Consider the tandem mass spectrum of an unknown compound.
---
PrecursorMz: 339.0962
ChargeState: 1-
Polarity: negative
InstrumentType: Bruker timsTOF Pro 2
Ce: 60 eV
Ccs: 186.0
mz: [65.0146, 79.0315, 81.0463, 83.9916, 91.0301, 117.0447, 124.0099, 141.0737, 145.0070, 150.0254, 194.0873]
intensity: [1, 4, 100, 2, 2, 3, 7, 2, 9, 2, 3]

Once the [M-H]- adduct is accounted for, M = 339.0962 + 1.0073 = 340.1035 Da.
89 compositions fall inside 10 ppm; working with C14H20N4O2S2 (+2.1 ppm; RDBE 7).
Can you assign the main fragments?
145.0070 C4H5N2O2S-, loss of C10H14N2S
124.0099 C5H4N2S-, loss of C9H15N2O2S
81.0463 C4H5N2-, loss of C10H14N2O2S2
79.0315 C4H3N2-, loss of C10H16N2O2S2
We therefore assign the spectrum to O=S(=O)(Nc1nc2c(s1)CC(CCC)CC2)c1cnn(C)c1, a compound of formula C14H20N4O2S2.
Alternative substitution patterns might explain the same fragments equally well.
